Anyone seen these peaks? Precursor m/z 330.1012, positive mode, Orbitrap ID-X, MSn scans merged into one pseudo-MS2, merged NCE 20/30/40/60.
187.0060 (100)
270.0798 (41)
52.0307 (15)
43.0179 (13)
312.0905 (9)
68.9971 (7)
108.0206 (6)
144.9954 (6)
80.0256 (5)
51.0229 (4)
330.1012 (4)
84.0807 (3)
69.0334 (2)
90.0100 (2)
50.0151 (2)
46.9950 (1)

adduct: [M+H]+
formula: C14H19NO6S
fragments: 312.0905 C14H18NO5S+, 270.0798 C12H16NO4S+, 187.0060 C7H7O4S+, 52.0307 C4H4+, 43.0179 C2H3O+
smiles: Cc1oc(C(=O)N2CCCCC2CC(=O)O)cc1S(C)(=O)=O
